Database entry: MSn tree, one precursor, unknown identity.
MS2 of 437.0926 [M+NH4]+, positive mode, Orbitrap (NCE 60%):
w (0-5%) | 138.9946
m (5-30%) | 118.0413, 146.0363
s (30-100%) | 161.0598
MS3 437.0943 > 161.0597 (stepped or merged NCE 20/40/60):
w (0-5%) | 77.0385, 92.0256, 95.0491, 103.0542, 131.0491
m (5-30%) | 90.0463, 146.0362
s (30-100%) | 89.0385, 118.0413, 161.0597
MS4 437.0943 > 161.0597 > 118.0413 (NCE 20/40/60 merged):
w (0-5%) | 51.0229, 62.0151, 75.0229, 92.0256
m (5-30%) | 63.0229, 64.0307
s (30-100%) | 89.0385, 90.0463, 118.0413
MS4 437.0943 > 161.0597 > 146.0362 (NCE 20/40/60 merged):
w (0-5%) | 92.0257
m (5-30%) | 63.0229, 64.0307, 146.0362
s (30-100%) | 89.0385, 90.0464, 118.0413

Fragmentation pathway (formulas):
C20H22ClN2O5S+ -(C10H13ClN2O3S)-> C10H9O2+ -(C2H3O)-> C8H6O+
C20H22ClN2O5S+ -(C10H13ClN2O3S)-> C10H9O2+ -(CH3)-> C9H6O2+
Q: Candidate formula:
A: C20H18ClNO5S
Q: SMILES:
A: COc1cccc2cc(CNC(=O)C3(S(=O)(=O)c4ccc(Cl)cc4)CC3)oc12
